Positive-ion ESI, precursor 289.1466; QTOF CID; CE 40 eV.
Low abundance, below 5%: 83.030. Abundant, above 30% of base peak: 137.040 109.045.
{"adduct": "[M+H]+", "formula": "C15H17FN4O", "fragments": "137.040 C8H6FO+, 109.045 C7H6F+", "diagnostic_ions": "109.045 = fluorobenzyl", "smiles": "Cc1ccc(C(=O)N2CCC(n3cncn3)CC2)cc1F"}
